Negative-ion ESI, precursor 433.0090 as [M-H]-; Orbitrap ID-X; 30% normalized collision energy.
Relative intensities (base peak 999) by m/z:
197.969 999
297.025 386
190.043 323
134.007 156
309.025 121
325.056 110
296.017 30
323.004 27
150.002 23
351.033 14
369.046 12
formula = C19H15ClN2O4S2
class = Organoheterocyclic compounds > Benzothiazoles
smiles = O=C(O)CCCc1cc2cc(Cl)ccc2n1S(=O)(=O)c1ccc2ncsc2c1
name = Lanifibranor
